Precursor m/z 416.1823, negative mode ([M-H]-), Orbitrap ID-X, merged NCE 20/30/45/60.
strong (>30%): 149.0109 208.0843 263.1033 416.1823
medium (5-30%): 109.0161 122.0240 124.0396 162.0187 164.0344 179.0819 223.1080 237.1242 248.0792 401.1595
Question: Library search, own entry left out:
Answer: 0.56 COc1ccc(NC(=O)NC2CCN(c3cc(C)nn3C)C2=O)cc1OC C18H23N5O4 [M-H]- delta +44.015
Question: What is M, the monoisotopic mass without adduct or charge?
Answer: 417.1900
Question: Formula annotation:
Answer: C21H27N3O6
Question: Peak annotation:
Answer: 263.1033 C13H15N2O4-; 162.0187 C8H4NO3-; 124.0396 C6H6NO2-
Question: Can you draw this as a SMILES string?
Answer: C(c1cc(=O)c(OC)cn1CC(=O)Nc1ccc(OC)c(OC)c1)N1CCOCC1
